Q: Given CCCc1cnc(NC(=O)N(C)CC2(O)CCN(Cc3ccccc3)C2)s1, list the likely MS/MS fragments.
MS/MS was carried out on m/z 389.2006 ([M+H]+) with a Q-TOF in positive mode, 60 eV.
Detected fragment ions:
#ProductMz  rel_int
84.0810  0.04
91.0548  0.62
112.0093  0.05
126.9969  0.10
140.0045  0.29
160.1129  0.04
169.0437  1.00
Collision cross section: 193.3
